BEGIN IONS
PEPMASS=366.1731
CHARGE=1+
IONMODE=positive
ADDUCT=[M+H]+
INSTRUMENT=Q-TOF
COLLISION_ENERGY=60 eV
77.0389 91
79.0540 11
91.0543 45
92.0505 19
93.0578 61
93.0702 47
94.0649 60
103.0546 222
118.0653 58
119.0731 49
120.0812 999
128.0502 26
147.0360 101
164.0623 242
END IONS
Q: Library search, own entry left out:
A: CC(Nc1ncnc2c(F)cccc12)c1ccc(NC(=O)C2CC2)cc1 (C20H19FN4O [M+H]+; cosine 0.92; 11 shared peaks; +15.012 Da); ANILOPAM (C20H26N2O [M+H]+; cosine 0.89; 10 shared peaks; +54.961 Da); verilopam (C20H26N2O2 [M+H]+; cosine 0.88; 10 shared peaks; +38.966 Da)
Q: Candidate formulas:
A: C12H22ClF2N9 (+1.0 ppm), C17H21F2N5O2 (-1.4 ppm), C20H20FN5O (+1.7 ppm), C19H28ClN3S (-9.4 ppm); 59 CHNOPSFCl formulas within 10 ppm
Q: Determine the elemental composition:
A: C20H20FN5O
Q: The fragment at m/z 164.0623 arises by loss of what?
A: C12H14N2O
Q: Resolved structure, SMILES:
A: CC(Nc1ncnc2c(F)cccc12)c1ccc(NC(=O)NC2CC2)cc1
